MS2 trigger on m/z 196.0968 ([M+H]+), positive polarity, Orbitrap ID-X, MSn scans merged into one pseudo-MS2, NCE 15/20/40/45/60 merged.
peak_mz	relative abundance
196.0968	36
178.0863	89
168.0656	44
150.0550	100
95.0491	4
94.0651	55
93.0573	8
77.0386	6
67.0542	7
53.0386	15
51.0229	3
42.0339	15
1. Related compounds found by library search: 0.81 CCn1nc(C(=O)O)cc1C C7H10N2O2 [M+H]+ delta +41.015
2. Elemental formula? C10H13NO3
3. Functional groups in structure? carboxylic acid, pyridine
4. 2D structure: CCn1c(C)cc(C)c(C(=O)O)c1=O
